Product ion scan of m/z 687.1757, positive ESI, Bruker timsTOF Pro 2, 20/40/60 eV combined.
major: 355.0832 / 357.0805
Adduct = [2M+Na]+
Formula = C17H17ClN2O3
Precursor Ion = C34H34Cl2N4NaO6+
